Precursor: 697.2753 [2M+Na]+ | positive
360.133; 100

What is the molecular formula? C16H20FN3O4. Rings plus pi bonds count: 8. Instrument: Bruker timsTOF Pro 2. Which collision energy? 20 eV. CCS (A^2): 253.2.
